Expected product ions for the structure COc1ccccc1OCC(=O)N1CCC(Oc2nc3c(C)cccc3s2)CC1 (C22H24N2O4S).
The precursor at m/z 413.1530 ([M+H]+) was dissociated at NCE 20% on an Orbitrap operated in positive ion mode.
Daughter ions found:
(84.0807 11%) (96.0807 3%) (124.0756 4%) (125.0596 7%) (137.0597 7%)
(194.0812 13%) (220.1333 3%) (248.1281 100%)
